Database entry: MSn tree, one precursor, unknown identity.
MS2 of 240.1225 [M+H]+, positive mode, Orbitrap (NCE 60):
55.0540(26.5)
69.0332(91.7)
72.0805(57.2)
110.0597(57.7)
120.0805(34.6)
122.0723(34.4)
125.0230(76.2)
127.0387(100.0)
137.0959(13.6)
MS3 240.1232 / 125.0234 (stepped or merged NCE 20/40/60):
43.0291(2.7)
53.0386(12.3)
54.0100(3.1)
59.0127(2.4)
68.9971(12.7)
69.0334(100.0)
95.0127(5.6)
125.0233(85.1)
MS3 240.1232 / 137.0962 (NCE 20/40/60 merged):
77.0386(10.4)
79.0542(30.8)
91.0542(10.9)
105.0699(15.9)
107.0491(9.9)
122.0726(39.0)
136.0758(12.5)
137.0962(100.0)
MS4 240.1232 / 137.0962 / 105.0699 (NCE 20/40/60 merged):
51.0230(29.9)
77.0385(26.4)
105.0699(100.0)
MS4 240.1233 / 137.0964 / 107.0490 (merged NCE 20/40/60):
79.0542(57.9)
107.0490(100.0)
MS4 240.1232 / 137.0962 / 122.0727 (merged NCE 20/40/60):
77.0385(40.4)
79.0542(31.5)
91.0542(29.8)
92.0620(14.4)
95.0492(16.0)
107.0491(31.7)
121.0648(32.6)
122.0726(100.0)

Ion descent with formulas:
C12H18NO4+, minus C6H13NO gives C6H5O3+
C12H18NO4+, minus C3H5NO3 gives C9H13O+, minus CH4O gives C8H9+
C12H18NO4+, minus C3H5NO3 gives C9H13O+, minus C2H6 gives C7H7O+
C12H18NO4+, minus C3H5NO3 gives C9H13O+, minus CH3 gives C8H10O+
Formula	C12H17NO4
Class	Organoheterocyclic compounds > Pyrans > Pyranones and derivatives
Smiles	COc1cc(C(NC(C)=O)C(C)C)oc(=O)c1
Name	Campyrone C
